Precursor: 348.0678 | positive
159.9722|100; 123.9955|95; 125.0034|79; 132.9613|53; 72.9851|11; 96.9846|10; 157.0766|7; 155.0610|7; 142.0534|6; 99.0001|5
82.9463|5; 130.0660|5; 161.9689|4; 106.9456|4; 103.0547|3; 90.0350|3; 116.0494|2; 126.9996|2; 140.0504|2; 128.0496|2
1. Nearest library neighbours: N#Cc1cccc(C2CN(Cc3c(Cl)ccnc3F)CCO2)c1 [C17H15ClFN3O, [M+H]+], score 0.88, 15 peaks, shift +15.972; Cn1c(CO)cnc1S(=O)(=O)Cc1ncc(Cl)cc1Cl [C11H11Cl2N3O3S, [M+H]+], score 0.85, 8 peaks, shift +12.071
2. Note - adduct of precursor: [M+H]+
3. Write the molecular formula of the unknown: C17H15Cl2N3O
4. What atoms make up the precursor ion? C17H16Cl2N3O+
5. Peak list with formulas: 159.9722 C6H4Cl2N+, 125.0034 C9HO+, 123.9955 C6H3ClN+
6. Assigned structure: C(c1cncc(Cl)c1Cl)N1CCOC(c2cccc(C#N)c2)C1
7. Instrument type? Bruker timsTOF Pro 2
8. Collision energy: 60 eV
9. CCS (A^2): 185.4
